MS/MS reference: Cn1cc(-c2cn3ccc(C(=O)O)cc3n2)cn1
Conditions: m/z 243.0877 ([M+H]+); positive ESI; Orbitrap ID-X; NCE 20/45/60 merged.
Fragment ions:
95.0601 56
140.0341 28
149.0345 51
170.0712 82
175.0503 133
182.0587 45
197.0821 66
201.0533 72
202.0610 72
225.0769 30
228.0641 60
243.0875 999
